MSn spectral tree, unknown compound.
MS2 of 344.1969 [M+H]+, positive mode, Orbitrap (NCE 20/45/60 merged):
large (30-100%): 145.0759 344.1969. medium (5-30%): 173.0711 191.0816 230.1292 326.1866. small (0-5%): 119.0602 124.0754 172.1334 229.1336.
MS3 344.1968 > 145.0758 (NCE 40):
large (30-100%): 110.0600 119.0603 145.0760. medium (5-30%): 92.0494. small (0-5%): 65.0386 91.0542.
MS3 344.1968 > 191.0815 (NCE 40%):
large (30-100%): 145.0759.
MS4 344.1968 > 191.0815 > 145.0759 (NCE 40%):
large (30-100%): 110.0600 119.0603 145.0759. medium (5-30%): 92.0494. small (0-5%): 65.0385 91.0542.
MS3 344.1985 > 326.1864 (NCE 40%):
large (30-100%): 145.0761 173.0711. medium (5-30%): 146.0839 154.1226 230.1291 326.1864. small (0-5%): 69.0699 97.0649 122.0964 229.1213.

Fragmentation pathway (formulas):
C19H26N3O3+ -(C10H17NO3)-> C9H9N2+
C19H26N3O3+ -(H2O)-> C19H24N3O2+
FORMULA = C19H25N3O3
SMILES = Cc1cccn2cc(CC(=O)N3CC(C)OC4(CCOCC4)C3)nc12
